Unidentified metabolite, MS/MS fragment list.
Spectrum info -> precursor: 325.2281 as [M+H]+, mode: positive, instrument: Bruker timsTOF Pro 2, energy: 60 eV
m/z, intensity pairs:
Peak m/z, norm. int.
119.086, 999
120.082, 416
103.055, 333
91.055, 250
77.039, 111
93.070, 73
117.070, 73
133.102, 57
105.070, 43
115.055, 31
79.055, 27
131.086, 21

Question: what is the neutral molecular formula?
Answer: C21H28N2O
Question: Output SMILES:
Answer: Cc1ccc(CCC(=O)NCC(c2ccccc2)N(C)C)c(C)c1
